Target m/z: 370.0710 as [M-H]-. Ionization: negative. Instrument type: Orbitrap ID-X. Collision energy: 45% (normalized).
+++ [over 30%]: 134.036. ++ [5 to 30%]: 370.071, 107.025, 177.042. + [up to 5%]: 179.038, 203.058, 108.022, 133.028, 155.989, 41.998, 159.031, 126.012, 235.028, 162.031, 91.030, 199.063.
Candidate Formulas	C12H19FNO9P (+0.4 ppm), C17H13F4NO4 (+0.6 ppm), C17H14ClN5O3 (-0.6 ppm), C14H17N3O7S (-1.2 ppm), C11H18FN3O8S (-4.3 ppm); 69 CHNOPSFCl formulas within 5 ppm
Formula	C17H14ClN5O3
Fragments	203.058 C9H7N4O2-, 177.042 C7H5N4O2-, 134.036 C6H4N3O-, 107.025 C5H3N2O-
Diagnostic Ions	41.998 = cyanate
Smiles	O=C(NC1CCN(c2cccc(Cl)c2)C1=O)c1ccc2[nH]c(=O)[nH]c2n1
